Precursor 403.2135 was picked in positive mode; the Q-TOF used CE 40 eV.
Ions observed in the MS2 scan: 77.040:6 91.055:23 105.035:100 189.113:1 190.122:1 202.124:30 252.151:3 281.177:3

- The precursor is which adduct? [M+H]+
- State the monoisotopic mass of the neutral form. 402.2056
- Annotated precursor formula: C24H27N4O2+
- Interpret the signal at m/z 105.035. C7H5O+
- Determine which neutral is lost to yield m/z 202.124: C11H11N3O
- Formula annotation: C24H26N4O2
- How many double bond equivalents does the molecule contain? 14
- Annotated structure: CC1(C(=O)Nc2cnn(Cc3ccccc3)c2)CCCN(C(=O)c2ccccc2)C1
